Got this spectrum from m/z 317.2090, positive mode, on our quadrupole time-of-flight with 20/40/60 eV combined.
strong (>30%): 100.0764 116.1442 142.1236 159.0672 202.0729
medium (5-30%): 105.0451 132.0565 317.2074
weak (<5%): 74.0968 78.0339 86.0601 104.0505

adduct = [M+H]+
candidate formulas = C16H24N6O (+1.8 ppm), C16H32N2S2 (+3.3 ppm), C10H26F2N6O3 (-5.4 ppm), C15H28N2O5 (+6.0 ppm), C18H33ClS (+8.1 ppm); 16 CHNOPSFCl formulas within 10 ppm
formula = C16H24N6O
smiles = CC(C)N(CC(C)C)C(=O)NCc1cccnc1-n1cncn1
